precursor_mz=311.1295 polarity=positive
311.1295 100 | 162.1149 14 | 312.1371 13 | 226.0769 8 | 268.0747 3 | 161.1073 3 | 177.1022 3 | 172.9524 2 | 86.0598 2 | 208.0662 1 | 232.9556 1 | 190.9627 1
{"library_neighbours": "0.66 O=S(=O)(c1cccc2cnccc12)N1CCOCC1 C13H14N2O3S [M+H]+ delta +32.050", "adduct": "[M]+", "neutral_mass": "311.1304", "formula": "C14H21N3O3S", "fragments": "226.0769 C10H14N2O2S+, 162.1149 C10H14N2+", "smiles": "C1CN(S(=O)(=O)c2ccc(N3CCCC3)c(N)c2)CCO1", "instrument": "Orbitrap ID-X", "collision_energy": "NCE 20%"}
